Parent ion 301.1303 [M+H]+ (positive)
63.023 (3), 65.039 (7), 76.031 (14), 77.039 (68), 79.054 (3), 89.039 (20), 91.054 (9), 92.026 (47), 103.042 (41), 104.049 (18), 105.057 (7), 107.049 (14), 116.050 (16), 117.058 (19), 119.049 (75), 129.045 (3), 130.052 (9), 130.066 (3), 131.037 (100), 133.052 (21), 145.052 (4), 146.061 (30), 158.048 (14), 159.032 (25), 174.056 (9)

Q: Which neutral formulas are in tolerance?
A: C15H16N4O3 (+2.6 ppm), C12H22F2O4S (+7.8 ppm), C10H14F2N8O (-9.5 ppm); 37 CHNOPSFCl formulas within 10 ppm
Q: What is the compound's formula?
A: C15H16N4O3
Q: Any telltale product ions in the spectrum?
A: 77.039 = phenyl
Q: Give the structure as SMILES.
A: COc1cccc(-n2cc(C(=O)N3C4COCC3C4)nn2)c1
Q: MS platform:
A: Bruker timsTOF Pro 2
Q: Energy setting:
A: 60 eV
Q: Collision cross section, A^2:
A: 171.9
